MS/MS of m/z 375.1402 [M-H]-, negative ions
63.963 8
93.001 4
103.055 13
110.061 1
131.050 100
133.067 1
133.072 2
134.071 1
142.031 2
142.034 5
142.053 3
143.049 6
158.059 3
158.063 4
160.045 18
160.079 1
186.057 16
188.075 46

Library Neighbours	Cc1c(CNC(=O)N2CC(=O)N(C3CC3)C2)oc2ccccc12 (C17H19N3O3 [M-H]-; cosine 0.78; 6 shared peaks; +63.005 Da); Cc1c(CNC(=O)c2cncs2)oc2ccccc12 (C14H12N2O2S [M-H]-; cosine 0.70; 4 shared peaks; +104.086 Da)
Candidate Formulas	C19H24N2O4S (+4.8 ppm), C14H31Cl2N2O3P (+6.8 ppm), C9H26Cl2N10S (+9.3 ppm); 111 CHNOPSFCl formulas within 10 ppm
Formula	C19H24N2O4S
Smiles	Cc1c(CNC(=O)N2CCCC3(CCS(=O)(=O)C3)C2)oc2ccccc12
Instrument	Bruker timsTOF Pro 2
Collision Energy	40 eV
Ccs	189.6
